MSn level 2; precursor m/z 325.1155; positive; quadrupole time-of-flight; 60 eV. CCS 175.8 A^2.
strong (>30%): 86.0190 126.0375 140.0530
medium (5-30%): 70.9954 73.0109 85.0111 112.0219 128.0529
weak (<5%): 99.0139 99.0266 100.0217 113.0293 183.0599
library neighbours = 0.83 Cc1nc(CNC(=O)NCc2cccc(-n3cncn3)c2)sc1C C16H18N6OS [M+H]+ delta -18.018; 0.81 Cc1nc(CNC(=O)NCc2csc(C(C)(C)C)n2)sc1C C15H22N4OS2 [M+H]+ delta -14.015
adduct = [M+H]+
formula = C14H20N4OS2
fragments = 140.0530 C7H10NS+; 126.0375 C6H8NS+; 112.0219 C5H6NS+
smiles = Cc1cnc(C(C)CNC(=O)NCc2nc(C)c(C)s2)s1
